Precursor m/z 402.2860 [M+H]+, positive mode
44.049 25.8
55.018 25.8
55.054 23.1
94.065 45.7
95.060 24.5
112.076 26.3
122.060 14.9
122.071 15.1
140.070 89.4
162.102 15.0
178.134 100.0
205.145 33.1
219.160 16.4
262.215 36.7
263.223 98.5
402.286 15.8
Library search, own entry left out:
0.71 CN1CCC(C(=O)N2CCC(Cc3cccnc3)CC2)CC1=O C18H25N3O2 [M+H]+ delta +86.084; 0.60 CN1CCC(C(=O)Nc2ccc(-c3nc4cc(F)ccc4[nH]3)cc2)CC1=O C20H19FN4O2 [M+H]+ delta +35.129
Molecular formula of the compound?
C22H35N5O2
Calculated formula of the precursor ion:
C22H36N5O2+
Tentative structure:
Cc1cc(CN(CC(C)C)C(=O)C2CCN(C)C(=O)C2)nc(N2CCCCC2)n1
Instrument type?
Orbitrap ID-X, MSn scans merged into one pseudo-MS2
Collision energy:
merged NCE 20/40/45/60
